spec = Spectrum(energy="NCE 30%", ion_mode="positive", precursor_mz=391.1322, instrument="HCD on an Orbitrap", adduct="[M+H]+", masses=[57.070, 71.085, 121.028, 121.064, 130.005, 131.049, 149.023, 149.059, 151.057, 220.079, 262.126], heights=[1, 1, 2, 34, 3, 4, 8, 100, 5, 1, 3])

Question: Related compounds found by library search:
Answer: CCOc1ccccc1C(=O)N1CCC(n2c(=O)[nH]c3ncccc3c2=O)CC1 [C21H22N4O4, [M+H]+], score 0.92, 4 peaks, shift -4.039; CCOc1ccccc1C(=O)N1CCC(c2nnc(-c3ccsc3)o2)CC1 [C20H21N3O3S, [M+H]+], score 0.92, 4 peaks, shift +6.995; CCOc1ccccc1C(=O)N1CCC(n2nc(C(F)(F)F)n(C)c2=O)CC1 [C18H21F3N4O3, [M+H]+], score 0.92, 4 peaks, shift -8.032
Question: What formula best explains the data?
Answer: C19H22N2O5S
Question: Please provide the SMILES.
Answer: O=S1(=O)CCCN1c1ccc(OC)c(NC(=O)c2ccccc2OCC)c1
